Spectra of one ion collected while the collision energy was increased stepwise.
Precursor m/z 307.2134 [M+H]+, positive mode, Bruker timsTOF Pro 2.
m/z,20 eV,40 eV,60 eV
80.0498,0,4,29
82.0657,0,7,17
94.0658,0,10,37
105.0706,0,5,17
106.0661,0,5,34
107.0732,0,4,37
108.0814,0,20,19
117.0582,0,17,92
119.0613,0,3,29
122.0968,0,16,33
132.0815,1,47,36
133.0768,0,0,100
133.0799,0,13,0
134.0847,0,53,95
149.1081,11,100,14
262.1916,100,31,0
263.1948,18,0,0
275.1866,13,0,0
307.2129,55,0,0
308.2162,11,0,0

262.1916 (C15H24N3O+) is most intense at low collision energy but is overtaken by 133.0768 (C8H9N2+) at high collision energy.
{"fragments": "275.1866 C15H23N4O+, 262.1916 C15H24N3O+, 149.1081 C9H13N2+, 134.0847 C8H10N2+, 133.0768 C8H9N2+, 132.0815 C9H10N+, 119.0613 C7H7N2+, 117.0582 C8H7N+", "formula": "C16H26N4O2", "smiles": "C(C)(C)(C)c1ncc(CN2CCCC2(COC)C(N)=O)cn1"}
